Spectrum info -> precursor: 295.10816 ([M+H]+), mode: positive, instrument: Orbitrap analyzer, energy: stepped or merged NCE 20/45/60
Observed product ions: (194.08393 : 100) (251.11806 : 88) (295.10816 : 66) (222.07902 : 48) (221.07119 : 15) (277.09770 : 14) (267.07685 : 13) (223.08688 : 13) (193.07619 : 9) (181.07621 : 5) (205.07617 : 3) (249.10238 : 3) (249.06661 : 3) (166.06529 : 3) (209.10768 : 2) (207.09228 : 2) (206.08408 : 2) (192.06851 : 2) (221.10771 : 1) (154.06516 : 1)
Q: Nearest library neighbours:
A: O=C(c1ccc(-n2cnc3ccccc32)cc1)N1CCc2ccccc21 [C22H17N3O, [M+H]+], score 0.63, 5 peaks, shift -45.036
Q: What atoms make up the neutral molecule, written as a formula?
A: C17H14N2O3
Q: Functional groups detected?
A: carboxylic acid; benzene ring; pyridine
Q: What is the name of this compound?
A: Rosoxacin
Q: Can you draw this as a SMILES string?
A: CCn1cc(C(=O)O)c(=O)c2ccc(-c3ccncc3)cc21
